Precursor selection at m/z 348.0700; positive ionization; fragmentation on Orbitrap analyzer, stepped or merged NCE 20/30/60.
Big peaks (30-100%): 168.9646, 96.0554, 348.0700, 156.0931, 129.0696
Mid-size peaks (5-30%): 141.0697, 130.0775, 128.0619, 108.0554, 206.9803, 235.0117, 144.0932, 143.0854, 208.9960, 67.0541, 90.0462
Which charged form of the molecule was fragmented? [M+H]+. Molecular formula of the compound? C16H18BrN3O. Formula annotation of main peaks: 168.9646 C7H6Br+; 156.0931 C12H12+; 141.0697 C11H9+; 129.0696 C10H9+; 96.0554 C4H6N3+. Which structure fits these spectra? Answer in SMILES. Brc1cccc(C2(CNc3ncccn3)CCOCC2)c1.
